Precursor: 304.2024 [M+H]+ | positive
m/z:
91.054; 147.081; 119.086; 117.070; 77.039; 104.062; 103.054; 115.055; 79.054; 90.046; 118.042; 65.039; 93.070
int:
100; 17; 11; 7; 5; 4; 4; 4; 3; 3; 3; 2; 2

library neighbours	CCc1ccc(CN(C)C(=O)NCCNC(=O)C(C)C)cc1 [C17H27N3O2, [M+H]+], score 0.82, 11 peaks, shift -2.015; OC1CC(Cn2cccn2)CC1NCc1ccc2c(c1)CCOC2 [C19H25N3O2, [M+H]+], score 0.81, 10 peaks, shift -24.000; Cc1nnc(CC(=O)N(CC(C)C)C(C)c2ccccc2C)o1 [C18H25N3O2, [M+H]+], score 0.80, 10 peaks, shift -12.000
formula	C17H25N3O2
precursor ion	C17H26N3O2+
smiles	C(C(=O)NC)N1CCN(C(=O)c2ccc(CCC)cc2)CC1
instrument	Bruker timsTOF Pro 2
collision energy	60 eV
ccs	184.6
